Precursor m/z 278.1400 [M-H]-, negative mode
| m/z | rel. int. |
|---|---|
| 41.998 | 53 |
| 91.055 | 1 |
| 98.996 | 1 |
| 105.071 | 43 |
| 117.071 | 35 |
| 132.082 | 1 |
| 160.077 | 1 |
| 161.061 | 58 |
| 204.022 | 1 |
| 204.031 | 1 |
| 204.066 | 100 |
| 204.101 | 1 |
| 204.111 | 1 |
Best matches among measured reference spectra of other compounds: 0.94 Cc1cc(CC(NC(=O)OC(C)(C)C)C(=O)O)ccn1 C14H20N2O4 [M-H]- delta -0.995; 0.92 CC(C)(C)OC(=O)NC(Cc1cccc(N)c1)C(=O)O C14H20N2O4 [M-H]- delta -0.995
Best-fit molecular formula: C15H21NO4
Formula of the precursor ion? C15H20NO4-
Annotate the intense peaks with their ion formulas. 204.066 C11H10NO3-, 161.061 C10H9O2-, 117.071 C9H9-, 105.071 C8H9-, 41.998 CNO-
Do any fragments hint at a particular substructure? 41.998 = cyanate
Which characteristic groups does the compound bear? carboxylic acid; carbamate; benzene ring
Please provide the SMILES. Cc1cccc(CC(NC(=O)OC(C)(C)C)C(=O)O)c1
MS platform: Orbitrap ID-X, MSn scans merged into one pseudo-MS2
CE: stepped or merged NCE 15/20/40/60
